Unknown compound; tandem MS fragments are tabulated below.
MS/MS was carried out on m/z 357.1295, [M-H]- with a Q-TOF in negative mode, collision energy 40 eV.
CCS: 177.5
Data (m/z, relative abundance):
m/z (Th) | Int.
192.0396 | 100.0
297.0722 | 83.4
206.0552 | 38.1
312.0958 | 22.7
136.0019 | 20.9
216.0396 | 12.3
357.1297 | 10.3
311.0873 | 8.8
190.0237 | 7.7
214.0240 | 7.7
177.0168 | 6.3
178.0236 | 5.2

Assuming [M-H]-, subtracting the adduct gives 357.1295 + 1.0073 = 358.1368 Da for the neutral.
Of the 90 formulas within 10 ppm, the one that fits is C14H17F3N6O2 (+0.7 ppm, RDBE 8).
Peak-by-peak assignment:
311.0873 C12H10F3N6O-, loss of C2H6O
297.0722 C11H8F3N6O-, loss of C3H8O
216.0396 C8H5F3N3O-, loss of C6H11N3O
214.0240 C8H3F3N3O-, loss of C6H13N3O
206.0552 C7H7F3N3O-, loss of C7H9N3O
192.0396 C6H5F3N3O-, loss of C8H11N3O
190.0237 C6H3F3N3O-, loss of C8H13N3O
Fragment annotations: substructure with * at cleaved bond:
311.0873 *c1cc(C(F)(F)F)nc(N(*)CC2OCCC2c2ncn[nH]2)n1
206.0552 *N(C)c1nc(OC)cc(C(F)(F)F)n1
Output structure COc1cc(C(F)(F)F)nc(N(C)CC2OCCC2c2ncn[nH]2)n1, formula C14H17F3N6O2.
